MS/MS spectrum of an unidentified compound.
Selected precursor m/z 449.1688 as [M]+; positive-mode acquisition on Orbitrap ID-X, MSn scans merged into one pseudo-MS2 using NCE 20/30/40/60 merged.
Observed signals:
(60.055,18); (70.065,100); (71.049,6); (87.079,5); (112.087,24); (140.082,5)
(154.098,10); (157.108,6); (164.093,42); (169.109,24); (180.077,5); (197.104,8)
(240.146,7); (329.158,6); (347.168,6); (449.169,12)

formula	C15H27N7O7S
smiles	NC(N)=NCCCC(N)C(=O)NCC(=O)NC(CC(=O)O)C(=O)NC(CS)C(=O)O
name	Arg-Gly-Asp-Cys
